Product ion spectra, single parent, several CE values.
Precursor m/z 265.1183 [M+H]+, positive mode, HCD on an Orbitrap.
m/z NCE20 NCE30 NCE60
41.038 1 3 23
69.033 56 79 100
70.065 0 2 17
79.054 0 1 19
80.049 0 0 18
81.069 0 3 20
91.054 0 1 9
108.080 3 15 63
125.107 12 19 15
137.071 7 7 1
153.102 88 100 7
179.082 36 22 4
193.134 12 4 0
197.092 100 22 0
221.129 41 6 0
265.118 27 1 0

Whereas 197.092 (C9H13N2O3+) is the most intense fragment under gentle conditions, 69.033 (C4H5O+) prevails under harsh ones.
Top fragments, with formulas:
221.129 C12H17N2O2+; 197.092 C9H13N2O3+; 193.134 C11H17N2O+; 179.082 C9H11N2O2+; 153.102 C8H13N2O+; 125.107 C7H13N2+; 108.080 C7H10N+; 80.049 C5H6N+
Empirical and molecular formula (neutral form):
C13H16N2O4
Q: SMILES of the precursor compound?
O=C(O)c1ncoc1C1CCCN(C(=O)C2CC2)C1
